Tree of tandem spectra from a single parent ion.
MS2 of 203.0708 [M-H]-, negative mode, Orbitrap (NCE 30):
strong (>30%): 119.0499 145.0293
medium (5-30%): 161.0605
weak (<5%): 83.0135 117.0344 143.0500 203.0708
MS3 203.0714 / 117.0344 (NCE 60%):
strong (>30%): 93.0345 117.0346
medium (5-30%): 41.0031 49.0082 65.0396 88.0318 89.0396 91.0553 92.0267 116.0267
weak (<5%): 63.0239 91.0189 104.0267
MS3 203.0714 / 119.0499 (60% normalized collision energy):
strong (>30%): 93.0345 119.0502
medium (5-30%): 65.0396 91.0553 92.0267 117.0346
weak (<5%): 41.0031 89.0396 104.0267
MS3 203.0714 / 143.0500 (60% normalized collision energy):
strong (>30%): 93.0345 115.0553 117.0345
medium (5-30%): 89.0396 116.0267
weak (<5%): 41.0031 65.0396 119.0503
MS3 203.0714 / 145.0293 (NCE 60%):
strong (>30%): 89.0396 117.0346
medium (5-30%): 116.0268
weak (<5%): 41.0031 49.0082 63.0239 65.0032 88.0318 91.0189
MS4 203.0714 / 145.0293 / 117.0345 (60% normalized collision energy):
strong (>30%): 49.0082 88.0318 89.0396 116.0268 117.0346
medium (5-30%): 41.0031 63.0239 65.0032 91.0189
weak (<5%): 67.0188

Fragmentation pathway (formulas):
C12H11O3-, minus C4H6O2 gives C8H5O-
C12H11O3-, minus C4H4O2 gives C8H7O-
C12H11O3-, minus C2H4O2 gives C10H7O-
C12H11O3-, minus C3H6O gives C9H5O2-, minus CO gives C8H5O-
1. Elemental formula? C12H12O3
2. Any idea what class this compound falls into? Styrenes
3. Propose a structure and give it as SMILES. c1cc(O)ccc1C=CC(O)=CC(C)=O
